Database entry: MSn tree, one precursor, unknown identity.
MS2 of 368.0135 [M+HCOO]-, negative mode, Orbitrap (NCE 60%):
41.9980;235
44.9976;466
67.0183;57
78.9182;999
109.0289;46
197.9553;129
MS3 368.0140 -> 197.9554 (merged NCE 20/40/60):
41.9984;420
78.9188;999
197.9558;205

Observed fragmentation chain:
C15H15BrNO5- -(C8H10O4)-> C7H5BrNO-
formula	C14H14BrNO3
smiles	O=C(NCCC(O)c1ccoc1)c1cccc(Br)c1
